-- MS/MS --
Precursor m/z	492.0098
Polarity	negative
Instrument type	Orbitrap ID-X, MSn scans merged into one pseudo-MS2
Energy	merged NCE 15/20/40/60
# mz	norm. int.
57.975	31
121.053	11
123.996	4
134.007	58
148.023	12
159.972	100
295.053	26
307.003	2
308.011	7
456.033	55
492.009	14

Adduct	[M+Cl]-
Formula	C22H17Cl2N3O2S
Precursor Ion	C22H17Cl3N3O2S-
Fragments	456.033 C22H16Cl2N3O2S-; 159.972 C6H4Cl2N-; 148.023 C8H6NS-; 134.007 C7H4NS-; 123.996 C6H3ClN-
Smiles	Cc1cc(OCc2nc3ccccc3s2)ccc1NC(=O)Nc1ccc(Cl)c(Cl)c1
Name	diflapolin
